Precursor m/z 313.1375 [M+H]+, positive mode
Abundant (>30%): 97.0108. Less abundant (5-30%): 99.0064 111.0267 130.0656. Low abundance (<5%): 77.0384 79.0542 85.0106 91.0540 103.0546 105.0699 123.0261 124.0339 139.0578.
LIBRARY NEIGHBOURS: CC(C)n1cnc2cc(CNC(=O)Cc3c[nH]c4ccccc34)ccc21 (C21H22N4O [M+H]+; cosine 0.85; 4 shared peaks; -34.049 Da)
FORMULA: C18H20N2OS
DIAGNOSTIC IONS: 130.0656 = indolylmethyl (quinolinium), 77.0384 = phenyl
SMILES: CC(C)C(NC(=O)Cc1c[nH]c2ccccc12)c1cccs1
INSTRUMENT: Bruker timsTOF Pro 2
COLLISION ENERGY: 60 eV
CCS: 169.8
